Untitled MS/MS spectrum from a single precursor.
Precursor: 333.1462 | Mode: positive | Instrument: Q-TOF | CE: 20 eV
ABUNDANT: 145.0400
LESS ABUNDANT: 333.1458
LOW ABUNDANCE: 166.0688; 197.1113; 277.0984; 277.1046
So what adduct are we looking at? [M+H]+
Predicted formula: C18H16N6O
Assigned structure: N#Cc1ccc(N2CCN(C(=O)c3ccc4[nH]cnc4c3)CC2)nc1
